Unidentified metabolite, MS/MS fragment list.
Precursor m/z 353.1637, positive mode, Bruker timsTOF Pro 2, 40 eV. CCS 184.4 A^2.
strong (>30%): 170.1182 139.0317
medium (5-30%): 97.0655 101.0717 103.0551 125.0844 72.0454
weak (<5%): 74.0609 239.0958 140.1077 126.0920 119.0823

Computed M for [M+H]+: 353.1637 - 1.0073 = 352.1564
10 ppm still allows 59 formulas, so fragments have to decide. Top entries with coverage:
C18H25ClN2O3 +3.0 ppm, 100%
C17H25N2O4P +3.5 ppm, 100%
C16H21FN4O4 +4.9 ppm, 100%
C21H21FN2O2 -6.5 ppm, 100%
Fragment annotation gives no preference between C18H25ClN2O3 and C17H25N2O4P; C18H25ClN2O3 is the formula (+3.0 ppm, RDBE 7).
Fragment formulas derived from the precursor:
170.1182 C9H16NO2+, loss of C9H10ClNO
139.0317 C8H8Cl+, loss of C10H18N2O3
125.0844 C7H11NO+, loss of C11H15ClNO2
103.0551 C8H7+, loss of C10H19ClN2O3
101.0717 C4H9N2O+, loss of C14H17ClO2
97.0655 C6H9O+, loss of C12H17ClN2O2
72.0454 C3H6NO+, loss of C15H20ClNO2
The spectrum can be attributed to N-[1-(2-chlorophenyl)ethyl]-2-{1,9-dioxa-4-azaspiro[5.5]undecan-4-yl}acetamide, C18H25ClN2O3, C1CC2(CCO1)CN(CC(=O)NC(C)c1ccccc1Cl)CCO2.
